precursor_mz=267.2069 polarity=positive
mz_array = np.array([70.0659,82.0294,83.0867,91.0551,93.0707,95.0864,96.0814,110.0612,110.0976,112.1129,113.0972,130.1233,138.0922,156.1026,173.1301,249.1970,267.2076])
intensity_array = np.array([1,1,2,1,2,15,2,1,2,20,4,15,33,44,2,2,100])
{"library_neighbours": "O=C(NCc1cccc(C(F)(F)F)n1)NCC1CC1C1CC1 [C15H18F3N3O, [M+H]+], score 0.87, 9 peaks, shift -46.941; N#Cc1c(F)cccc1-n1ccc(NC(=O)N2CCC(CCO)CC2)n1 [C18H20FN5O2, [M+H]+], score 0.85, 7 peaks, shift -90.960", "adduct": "[M+H]+", "formula": "C15H26N2O2", "fragments": "156.1026 C8H14NO2+, 138.0922 C8H12NO+, 112.1129 C7H14N+", "name": "N-[(cyclohex-1-en-1-yl)methyl]-4-hydroxy-3,3-dimethylpiperidine-1-carboxamide", "smiles": "C1CC=C(CNC(=O)N2CCC(O)C(C)(C)C2)CC1", "instrument": "Bruker timsTOF Pro 2", "collision_energy": "stepped 20/40/60 eV", "ccs": "166.6"}
